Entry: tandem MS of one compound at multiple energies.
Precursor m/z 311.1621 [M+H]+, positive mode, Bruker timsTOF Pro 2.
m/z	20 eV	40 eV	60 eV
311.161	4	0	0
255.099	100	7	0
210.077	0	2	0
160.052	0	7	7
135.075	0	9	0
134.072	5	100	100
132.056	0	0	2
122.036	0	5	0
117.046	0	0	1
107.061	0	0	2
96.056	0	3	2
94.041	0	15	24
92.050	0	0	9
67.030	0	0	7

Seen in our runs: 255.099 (C12H11N6O+) tops the low-energy scan, 134.072 (C7H8N3+) tops the high-energy scan.
Write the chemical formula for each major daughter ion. 255.099 C12H11N6O+, 134.072 C7H8N3+, 94.041 C4H4N3+
Based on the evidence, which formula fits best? C16H18N6O
Structure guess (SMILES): CC(C)(C)n1c(NC(=O)c2nccnc2N)nc2ccccc21
